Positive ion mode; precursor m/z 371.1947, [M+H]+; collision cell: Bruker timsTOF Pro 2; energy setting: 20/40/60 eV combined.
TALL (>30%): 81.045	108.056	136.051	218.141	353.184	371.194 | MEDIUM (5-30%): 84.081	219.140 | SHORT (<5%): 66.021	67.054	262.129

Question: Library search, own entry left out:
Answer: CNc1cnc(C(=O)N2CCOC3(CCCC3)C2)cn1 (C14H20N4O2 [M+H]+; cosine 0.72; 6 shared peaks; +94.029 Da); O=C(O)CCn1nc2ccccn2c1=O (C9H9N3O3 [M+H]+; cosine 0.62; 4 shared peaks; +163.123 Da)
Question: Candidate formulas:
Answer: C17H22N8O2 (+2.3 ppm), C14H26N8O2S (-6.8 ppm), C19H31ClN2OS (+7.7 ppm), C18H31N2O2PS (+8.2 ppm), C24H25F3 (-9.2 ppm); 64 CHNOPSFCl formulas within 10 ppm
Question: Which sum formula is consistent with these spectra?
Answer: C17H22N8O2
Question: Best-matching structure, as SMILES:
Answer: CNc1cnc(C(=O)NC2CCCC2NC(=O)c2cnc(NC)cn2)cn1
